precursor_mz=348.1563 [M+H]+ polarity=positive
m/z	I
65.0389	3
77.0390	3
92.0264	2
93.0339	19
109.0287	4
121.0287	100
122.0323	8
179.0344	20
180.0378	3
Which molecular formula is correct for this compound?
C17H21N3O5
Neutral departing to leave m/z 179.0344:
C8H15N3O
Key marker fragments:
77.0390 = phenyl
Molecular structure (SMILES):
O=C(O)COc1ccc(C(=O)N2CCCC(N3CCNC3=O)C2)cc1
MS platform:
Bruker timsTOF Pro 2
Collision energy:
60 eV
Collision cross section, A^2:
183.2
